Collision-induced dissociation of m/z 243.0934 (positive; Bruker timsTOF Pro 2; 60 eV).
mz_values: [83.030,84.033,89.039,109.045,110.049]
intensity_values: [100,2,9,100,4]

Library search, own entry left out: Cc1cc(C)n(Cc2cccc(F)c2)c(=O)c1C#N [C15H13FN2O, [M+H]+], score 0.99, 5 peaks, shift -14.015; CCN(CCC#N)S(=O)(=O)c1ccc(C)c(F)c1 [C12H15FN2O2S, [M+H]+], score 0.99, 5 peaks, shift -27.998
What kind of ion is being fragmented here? [M+H]+
So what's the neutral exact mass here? 242.0855
Which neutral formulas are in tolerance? C16H15Cl (-0.4 ppm), C6H13ClF2N6 (+1.2 ppm), C14H11FN2O (+2.4 ppm), C6H18N4O2S2 (-4.1 ppm), C9H17F2O3P (-9.1 ppm); 20 CHNOPSFCl formulas within 10 ppm
Formula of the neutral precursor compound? C14H11FN2O
Identify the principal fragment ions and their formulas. 109.045 C7H6F+
Anyone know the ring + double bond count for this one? 10
What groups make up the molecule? nitrile, benzene ring, pyridine, aryl fluoride
Resolved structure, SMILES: Cc1ccn(Cc2cccc(F)c2)c(=O)c1C#N
